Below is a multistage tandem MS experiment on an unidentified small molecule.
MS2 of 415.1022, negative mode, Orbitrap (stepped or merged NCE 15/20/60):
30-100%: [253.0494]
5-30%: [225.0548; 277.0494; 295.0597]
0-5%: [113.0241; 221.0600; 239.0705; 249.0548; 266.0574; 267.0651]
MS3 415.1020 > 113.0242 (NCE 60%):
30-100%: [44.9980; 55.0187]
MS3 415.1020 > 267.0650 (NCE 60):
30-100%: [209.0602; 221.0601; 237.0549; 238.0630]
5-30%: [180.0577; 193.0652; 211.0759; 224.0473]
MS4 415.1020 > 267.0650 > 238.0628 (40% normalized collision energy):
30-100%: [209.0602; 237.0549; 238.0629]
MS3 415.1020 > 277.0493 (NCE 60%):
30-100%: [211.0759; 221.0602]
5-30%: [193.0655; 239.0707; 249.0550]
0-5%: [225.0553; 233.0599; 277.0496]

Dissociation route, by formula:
C21H19O9- -(C16H14O6)-> C5H5O3-
C21H19O9- -(C5H8O5)-> C16H11O4- -(CHO)-> C15H10O3-
C21H19O9- -(C4H10O5)-> C17H9O4-
- PRECURSOR_TYPE: [M-H]-
- Molecular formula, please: C21H20O9
- Origin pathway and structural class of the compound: Polyketides; Polycyclic aromatic polyketides
- Resolved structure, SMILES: Cc1cc(OC2OC(CO)C(O)C(O)C2O)c2c(c1)C(=O)c1cccc(O)c1C2=O
- Can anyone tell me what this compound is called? Chrysophanein
- Found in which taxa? Picramnia latifolia
